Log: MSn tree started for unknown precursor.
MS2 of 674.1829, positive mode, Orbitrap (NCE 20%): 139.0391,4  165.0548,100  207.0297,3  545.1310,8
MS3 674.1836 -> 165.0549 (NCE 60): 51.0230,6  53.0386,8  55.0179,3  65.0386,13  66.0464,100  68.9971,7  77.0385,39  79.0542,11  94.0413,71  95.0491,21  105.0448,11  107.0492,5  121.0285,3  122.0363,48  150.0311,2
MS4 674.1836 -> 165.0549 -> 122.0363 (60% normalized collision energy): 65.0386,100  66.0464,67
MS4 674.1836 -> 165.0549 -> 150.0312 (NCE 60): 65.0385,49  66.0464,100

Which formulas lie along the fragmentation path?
C30H32N3O15+ -(C21H23N3O12)-> C9H9O3+ -(C2H3O)-> C7H6O2+
C30H32N3O15+ -(C21H23N3O12)-> C9H9O3+ -(CH3)-> C8H6O3+
Q: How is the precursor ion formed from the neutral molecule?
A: [M+NH4]+
Q: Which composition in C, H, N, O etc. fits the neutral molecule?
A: C30H28N2O15
Q: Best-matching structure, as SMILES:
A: C=C(Oc1cc(C(=O)OCC2OC(n3ccc(=O)[nH]c3=O)C(OC(C)=O)C2OC(=O)c2c(C)cc(O)cc2OC)ccc1O)C(=O)O
